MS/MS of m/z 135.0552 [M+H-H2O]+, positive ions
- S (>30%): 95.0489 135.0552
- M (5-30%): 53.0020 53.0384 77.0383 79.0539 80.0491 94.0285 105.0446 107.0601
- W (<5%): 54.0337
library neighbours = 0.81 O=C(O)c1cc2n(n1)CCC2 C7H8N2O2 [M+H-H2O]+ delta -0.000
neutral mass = 152.0586
formula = C7H8N2O2
smiles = O=C(O)c1cc(C2CC2)[nH]n1
instrument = Orbitrap ID-X
collision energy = 20% (normalized)
